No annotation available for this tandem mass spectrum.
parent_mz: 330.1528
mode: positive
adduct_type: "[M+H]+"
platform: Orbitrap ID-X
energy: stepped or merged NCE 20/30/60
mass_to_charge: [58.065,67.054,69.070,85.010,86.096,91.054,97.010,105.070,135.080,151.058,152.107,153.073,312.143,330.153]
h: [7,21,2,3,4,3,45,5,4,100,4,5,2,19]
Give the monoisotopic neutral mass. 329.1449. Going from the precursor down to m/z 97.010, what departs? C14H19NO2. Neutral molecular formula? C19H23NO2S. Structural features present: sulfonamide; benzene ring. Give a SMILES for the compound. Cc1ccc(-c2ccc(S(=O)(=O)N3CCCCCC3)cc2)cc1.
